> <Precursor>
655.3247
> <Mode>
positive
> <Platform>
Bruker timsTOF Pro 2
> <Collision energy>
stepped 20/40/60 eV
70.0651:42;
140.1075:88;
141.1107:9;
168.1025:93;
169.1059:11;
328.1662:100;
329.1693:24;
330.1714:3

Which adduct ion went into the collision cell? [2M+H]+
Based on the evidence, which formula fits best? C18H21N3O3
Tentative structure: CC(C)C(=O)N1CCCC1C(=O)Nc1cccc(-c2ncco2)c1
Annotated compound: 1-(2-methylpropanoyl)-N-[3-(1,3-oxazol-2-yl)phenyl]pyrrolidine-2-carboxamide
